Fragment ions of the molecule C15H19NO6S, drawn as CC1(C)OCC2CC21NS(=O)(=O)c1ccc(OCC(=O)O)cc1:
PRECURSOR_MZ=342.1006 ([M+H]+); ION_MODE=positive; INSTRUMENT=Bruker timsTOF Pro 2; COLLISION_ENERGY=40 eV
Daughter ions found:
m/z 84.082 <0.28>[C5H10N+] 93.034 <0.37>[C6H5O+] 109.029 <1.00> 110.097 <0.30>[C7H12N+] 112.076 <0.41>[C6H10NO+] 151.040 <0.63>[C8H7O3+] 167.034 <0.37> 179.046 <0.58>
